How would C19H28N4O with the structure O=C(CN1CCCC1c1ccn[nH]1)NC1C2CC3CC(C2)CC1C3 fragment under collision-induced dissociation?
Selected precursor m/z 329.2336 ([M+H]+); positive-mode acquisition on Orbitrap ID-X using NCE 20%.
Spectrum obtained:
- Major, 30-100%: 329.234
- Moderate, 5-30%: 150.103
- Minor, 0-5%: 135.117, 152.143
